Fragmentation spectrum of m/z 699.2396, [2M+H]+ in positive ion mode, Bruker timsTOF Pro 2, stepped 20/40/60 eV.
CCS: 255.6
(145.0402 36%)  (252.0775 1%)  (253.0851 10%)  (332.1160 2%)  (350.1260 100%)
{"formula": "C18H15N5O3", "fragments": "350.1260 C18H16N5O3+, 145.0402 C8H5N2O+", "smiles": "Cc1nnc(COc2ccc(NC(=O)c3ccc4[nH]cnc4c3)cc2)o1", "name": "N-{4-[(5-methyl-1,3,4-oxadiazol-2-yl)methoxy]phenyl}-1H-1,3-benzodiazole-5-carboxamide"}
